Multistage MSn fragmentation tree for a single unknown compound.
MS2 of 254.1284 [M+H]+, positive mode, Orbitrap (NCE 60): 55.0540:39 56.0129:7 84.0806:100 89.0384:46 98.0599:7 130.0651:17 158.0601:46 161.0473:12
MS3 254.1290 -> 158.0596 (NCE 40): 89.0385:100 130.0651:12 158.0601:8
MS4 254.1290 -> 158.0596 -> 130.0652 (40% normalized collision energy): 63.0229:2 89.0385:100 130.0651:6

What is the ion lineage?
C15H16N3O+ -(C5H8N2)-> C10H8NO+ -(CO)-> C9H8N+
- So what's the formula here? C15H15N3O
- Can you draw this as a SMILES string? N#CCn1c(C(=O)N2CCCC2)cc2ccccc21
